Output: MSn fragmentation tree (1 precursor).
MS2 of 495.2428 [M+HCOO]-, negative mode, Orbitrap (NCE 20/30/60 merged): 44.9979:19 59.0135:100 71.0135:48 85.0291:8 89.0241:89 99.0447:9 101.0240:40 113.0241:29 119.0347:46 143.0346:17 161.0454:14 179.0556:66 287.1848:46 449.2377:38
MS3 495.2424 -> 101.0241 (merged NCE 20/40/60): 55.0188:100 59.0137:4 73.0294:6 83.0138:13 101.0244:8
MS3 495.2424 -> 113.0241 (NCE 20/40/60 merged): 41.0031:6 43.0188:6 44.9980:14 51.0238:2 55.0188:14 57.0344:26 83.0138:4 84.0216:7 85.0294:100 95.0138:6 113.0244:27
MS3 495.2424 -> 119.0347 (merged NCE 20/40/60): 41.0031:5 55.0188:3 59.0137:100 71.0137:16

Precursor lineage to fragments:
C22H39O12- -(C18H34O9)-> C4H5O3-
C22H39O12- -(C17H34O9)-> C5H5O3-
C22H39O12- -(C18H32O8)-> C4H7O4-
Top-ranked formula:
C21H38O10
Biosynthesis-based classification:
Terpenoids > Sesquiterpenoids
What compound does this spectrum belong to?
Dictamnoside D
Structure, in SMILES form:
CC(C)(O)C1CCC2(CO)C(O)CCC(C)(O)C2C1OC1OC(CO)C(O)C(O)C1O
Taxa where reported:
Dictamnus dasycarpus
